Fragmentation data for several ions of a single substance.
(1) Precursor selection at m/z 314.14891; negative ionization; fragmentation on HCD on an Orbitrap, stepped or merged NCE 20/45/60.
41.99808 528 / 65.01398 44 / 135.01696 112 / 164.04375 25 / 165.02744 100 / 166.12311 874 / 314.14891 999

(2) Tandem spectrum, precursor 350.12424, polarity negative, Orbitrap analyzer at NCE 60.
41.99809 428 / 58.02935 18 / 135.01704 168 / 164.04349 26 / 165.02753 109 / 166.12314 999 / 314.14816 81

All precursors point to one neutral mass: 315.1562 from 314.14891 as [M-H]-, 315.1548 from 350.12424 as [M+Cl]-.
Q: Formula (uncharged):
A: C15H20F3N3O
Q: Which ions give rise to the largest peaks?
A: from the [M-H]- precursor, 166.12311 C10H16NO-, 135.01696 C4H2F3N2-, 65.01398 C3HN2-, 41.99808 CNO-
Q: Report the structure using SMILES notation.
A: FC(F)(F)c1cnc(CNC(=O)C2CC2C2CCCCC2)[nH]1
